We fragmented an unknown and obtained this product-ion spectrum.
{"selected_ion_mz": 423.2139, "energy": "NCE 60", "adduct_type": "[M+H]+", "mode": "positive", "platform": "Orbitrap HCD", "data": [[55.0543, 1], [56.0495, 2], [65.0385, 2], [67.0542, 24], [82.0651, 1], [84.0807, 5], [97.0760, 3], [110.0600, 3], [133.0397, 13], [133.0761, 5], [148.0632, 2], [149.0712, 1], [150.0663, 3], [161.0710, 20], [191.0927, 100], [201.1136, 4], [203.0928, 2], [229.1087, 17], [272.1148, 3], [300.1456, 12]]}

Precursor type [M+H]+; M(neutral) = 423.2139 - 1.0073 = 422.2066 Da.
Filtering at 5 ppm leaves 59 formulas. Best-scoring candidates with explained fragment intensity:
C22H26N6O3 0.0 ppm, 100%
C17H27ClN10O +2.0 ppm, 100%
C16H27N10O2P +2.4 ppm, 100%
C19H27FN6O4 -2.7 ppm, 100%
Candidate C22H26N6O3 preferred (0.0 ppm, RDBE 13); candidates such as C17H27ClN10O achieve the same coverage only with more heteroatom kinds.
Fragments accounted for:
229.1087 C12H13N4O+, loss of C10H14N2O2
191.0927 C9H11N4O+, loss of C13H16N2O2
161.0710 C9H9N2O+, loss of C13H18N4O2
133.0397 C7H5N2O+, loss of C15H22N4O2
67.0542 C5H7+, loss of C17H20N6O3
The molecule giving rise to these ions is COc1ccccc1NC(=O)N1CCC(n2nc(-n3nc(C)cc3C)ccc2=O)CC1 (C22H26N6O3).
